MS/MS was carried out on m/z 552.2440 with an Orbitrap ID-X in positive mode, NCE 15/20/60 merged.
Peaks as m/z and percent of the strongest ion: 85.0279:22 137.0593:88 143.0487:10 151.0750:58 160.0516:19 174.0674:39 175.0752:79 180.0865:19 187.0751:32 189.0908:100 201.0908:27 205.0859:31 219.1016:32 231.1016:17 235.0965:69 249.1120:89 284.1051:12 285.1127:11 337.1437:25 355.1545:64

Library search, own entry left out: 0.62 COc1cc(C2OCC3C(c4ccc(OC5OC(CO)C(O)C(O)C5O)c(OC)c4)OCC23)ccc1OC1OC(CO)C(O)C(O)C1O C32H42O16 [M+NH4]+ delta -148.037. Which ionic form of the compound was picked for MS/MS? [M+NH4]+. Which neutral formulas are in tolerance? C27H34O11 (+0.1 ppm), C22H34ClF2N6O3P (+2.8 ppm), C22H35ClF4N2O6 (-3.4 ppm), C21H30ClF3N8O3 (+3.8 ppm), C21H39ClO13 (+4.2 ppm); 218 CHNOPSFCl formulas within 5 ppm. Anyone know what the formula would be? C27H34O11. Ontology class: Lignan glycosides. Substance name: Phillyrin. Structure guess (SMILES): COc1ccc(C2OCC3C(c4ccc(OC5OC(CO)C(O)C(O)C5O)c(OC)c4)OCC23)cc1OC.
